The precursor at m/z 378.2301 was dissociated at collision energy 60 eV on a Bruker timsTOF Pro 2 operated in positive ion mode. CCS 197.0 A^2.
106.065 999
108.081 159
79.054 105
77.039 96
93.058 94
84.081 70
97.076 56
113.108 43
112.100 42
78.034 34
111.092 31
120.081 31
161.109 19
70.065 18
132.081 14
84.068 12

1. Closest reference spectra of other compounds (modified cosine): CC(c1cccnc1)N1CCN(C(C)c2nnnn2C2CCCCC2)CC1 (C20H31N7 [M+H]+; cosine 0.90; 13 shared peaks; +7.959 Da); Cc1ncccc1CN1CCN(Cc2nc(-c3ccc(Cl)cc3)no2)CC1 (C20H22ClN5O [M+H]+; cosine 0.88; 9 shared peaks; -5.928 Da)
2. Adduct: [M+H]+
3. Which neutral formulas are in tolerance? C16H32ClF4N3 (+1.9 ppm), C22H27N5O (+3.3 ppm), C14H31N7O3S (+5.1 ppm), C19H31N5OS (-5.6 ppm), C19H37ClNO2P (-5.9 ppm); 32 CHNOPSFCl formulas within 10 ppm
4. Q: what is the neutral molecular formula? C22H27N5O
5. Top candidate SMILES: Cc1ccc(-c2noc(C(C)N3CCN(Cc4cccnc4C)CC3)n2)cc1
